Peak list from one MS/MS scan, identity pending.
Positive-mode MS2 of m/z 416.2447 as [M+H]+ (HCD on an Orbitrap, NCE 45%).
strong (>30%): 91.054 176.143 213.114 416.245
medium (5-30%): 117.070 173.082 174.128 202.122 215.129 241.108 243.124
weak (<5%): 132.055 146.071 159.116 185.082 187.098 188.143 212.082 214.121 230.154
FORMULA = C25H29N5O
GROUPS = amide, aniline nitrogen, benzene ring, pyridine, piperidine
SMILES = O=C(C1CCCN(c2cnc3nccnc3c2)C1)N1CCC(Cc2ccccc2)CC1
NAME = 3-(4-BENZYLPIPERIDINE-1-CARBONYL)-1-{PYRIDO[2,3-B]PYRAZIN-7-YL}PIPERIDINE
